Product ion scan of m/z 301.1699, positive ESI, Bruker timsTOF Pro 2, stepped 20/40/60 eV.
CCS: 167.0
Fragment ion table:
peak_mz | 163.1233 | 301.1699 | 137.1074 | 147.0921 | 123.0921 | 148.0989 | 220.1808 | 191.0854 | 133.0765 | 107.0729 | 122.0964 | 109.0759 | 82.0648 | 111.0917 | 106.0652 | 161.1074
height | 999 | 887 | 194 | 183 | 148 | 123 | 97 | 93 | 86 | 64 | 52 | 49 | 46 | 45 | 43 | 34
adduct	[M+H]+
formula	C13H24N4O2S
smiles	Cc1nn(C)c(C)c1C1CCCN1CCCS(N)(=O)=O
name	3-[2-(1,3,5-trimethyl-1H-pyrazol-4-yl)pyrrolidin-1-yl]propane-1-sulfonamide
